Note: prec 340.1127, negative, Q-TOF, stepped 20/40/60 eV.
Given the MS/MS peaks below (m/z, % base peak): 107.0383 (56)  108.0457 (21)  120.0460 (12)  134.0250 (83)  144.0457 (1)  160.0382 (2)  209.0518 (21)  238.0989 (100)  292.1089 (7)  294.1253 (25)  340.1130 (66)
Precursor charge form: [M-H]-
What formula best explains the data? C18H19N3O2S
Please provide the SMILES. CSC(C)C(=O)Nc1cccc(OCc2cn3ccccc3n2)c1
